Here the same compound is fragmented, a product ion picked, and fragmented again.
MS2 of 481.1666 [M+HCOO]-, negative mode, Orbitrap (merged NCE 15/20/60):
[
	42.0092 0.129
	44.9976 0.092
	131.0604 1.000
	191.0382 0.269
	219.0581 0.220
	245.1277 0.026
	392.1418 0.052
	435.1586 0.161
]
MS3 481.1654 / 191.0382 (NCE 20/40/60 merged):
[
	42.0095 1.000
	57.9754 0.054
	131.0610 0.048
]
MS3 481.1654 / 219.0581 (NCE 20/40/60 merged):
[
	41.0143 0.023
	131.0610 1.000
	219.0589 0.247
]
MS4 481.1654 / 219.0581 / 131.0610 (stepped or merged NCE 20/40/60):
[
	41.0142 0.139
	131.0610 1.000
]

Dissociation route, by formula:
C23H25N6O4S-, minus C14H16NO4 gives C9H9N5S-
{"formula": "C22H24N6O2S", "class": "Organoheterocyclic compounds > Azoles > Tetrazoles", "smiles": "C(C)(Sc1nnnn1-c1cccc(C)c1)C(=O)NCCc1c[nH]c2cc(OC)ccc12"}
